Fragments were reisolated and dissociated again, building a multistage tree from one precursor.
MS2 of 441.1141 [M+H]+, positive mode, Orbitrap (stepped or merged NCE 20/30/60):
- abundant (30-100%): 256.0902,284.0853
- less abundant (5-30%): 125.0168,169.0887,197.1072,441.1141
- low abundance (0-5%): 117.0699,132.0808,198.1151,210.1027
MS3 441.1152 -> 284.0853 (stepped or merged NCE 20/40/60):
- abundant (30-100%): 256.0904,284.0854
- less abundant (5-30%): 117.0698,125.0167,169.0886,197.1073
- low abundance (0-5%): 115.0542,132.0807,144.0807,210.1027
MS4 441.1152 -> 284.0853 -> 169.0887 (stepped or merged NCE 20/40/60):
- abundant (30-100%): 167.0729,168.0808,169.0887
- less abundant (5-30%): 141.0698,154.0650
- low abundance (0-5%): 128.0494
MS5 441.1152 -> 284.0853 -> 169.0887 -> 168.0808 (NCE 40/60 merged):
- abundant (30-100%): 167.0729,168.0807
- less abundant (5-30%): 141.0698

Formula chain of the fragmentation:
C22H22ClN4O2S+ -(C7H8ClNO)-> C15H14N3OS+
Elemental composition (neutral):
C22H21ClN4O2S
What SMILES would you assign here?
COc1ccc(Cl)cc1NC(=O)CSc1nccc(N2CCc3ccccc3C2)n1
